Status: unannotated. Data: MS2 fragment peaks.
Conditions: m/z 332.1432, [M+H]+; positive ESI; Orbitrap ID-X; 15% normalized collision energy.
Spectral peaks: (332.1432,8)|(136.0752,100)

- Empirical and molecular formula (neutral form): C17H21N3O2S
- Proposed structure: CCn1cc(CN2CCN(C(=O)c3cccs3)CC2)ccc1=O
- Substance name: 1-ETHYL-5-{[4-(THIOPHENE-2-CARBONYL)PIPERAZIN-1-YL]METHYL}-1,2-DIHYDROPYRIDIN-2-ONE
